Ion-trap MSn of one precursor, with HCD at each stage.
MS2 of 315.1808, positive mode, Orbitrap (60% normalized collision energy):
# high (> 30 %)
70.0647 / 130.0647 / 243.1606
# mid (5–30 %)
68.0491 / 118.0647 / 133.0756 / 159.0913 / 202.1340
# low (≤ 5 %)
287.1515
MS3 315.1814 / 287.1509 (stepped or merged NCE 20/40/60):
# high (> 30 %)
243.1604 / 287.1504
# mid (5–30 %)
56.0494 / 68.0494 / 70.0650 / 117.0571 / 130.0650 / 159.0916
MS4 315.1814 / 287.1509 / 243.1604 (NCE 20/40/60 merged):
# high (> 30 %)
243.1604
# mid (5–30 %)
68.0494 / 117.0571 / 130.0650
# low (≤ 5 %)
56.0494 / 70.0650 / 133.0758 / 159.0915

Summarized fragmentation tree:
C17H23N4O2+, minus C2H4 gives C15H19N4O2+, minus CO2 gives C14H19N4+
adduct: [M+H]+
formula: C17H22N4O2
smiles: O(CC)C(=O)N1CCN(c2cc(C)nn2-c2ccccc2)CC1
name: Ethyl 4-(3-methyl-1-phenyl-1H-pyrazol-5-yl)piperazine-1-carboxylate
